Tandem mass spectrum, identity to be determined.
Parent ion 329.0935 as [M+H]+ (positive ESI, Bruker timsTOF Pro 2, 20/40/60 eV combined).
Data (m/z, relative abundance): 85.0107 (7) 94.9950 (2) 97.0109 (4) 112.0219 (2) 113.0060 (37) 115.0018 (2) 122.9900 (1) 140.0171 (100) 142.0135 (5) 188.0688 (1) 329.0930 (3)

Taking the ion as [M+H]+, the neutral mass is 329.0935 - 1.0073 = 328.0862 Da.
Accurate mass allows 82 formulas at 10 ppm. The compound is C15H15F3N2OS (+1.5 ppm, 8 rings plus double bonds).
Main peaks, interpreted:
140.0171 C6H6NOS+, loss of C9H10F3N
113.0060 C5H5OS+, loss of C10H11F3N2
97.0109 C5H5S+, loss of C10H11F3N2O
85.0107 C4H5S+, loss of C11H11F3N2O
Annotation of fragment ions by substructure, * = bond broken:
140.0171 *Cc1cc(C(N)=O)cs1
113.0060 *C(=O)c1csc(*)c1
97.0109 *Cc1cc(*)cs1
85.0107 *c1csc(*)c1
Thus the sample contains 5-{[methyl({[4-(trifluoromethyl)phenyl]methyl})amino]methyl}thiophene-3-carboxamide (C15H15F3N2OS), drawn as c1cc(CN(C)Cc2cc(C(N)=O)cs2)ccc1C(F)(F)F.
